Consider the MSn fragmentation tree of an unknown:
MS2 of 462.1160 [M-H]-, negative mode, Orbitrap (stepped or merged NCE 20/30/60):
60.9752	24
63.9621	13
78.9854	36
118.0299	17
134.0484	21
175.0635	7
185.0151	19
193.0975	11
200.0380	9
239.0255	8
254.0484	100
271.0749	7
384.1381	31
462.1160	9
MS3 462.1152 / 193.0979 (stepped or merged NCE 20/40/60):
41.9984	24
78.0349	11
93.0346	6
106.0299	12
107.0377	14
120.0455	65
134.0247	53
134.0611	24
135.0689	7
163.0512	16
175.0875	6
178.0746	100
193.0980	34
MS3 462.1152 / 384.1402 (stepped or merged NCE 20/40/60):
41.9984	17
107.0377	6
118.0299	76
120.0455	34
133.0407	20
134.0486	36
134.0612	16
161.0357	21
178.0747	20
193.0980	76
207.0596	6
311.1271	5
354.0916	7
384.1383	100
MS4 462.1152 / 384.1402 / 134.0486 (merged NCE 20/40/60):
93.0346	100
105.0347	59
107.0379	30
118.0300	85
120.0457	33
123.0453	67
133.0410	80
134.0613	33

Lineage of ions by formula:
C21H24N3O5S2-, minus C11H11NO3S2 gives C10H13N2O2-
C21H24N3O5S2-, minus CH2O2S gives C20H22N3O3S-, minus C13H16NO2S gives C7H6N2O-
Write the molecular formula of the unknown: C21H25N3O5S2. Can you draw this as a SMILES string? COc1ccc(N(C(C)C(=O)NN=Cc2ccc(OC3CSC3)cc2)S(C)(=O)=O)cc1.
